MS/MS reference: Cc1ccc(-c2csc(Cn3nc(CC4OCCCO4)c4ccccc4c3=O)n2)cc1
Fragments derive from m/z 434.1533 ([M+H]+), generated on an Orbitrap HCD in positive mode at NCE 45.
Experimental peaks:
- Strong (> 30 %): 188.053 [C11H10NS+],87.044 [C4H7O2+]
- Medium (5–30 %): 148.034
- Weak (≤ 5 %): 376.112 [C21H18N3O2S+],201.066 [C11H9N2O2+],146.060,59.049 [C3H7O+]
